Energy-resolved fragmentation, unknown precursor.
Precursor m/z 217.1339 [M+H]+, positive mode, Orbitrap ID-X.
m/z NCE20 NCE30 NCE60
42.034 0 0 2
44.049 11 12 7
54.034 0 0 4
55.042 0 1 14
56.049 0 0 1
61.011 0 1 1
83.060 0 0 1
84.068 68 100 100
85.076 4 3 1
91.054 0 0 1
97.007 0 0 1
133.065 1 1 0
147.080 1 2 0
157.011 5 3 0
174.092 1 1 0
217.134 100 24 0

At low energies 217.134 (C13H17N2O+) dominates the spectrum; 84.068 (C4H8N2+) does so at high energies.
FORMULA	C13H16N2O
NAME	cirazoline
SMILES	c1ccc(C2CC2)c(OCC2=NCCN2)c1
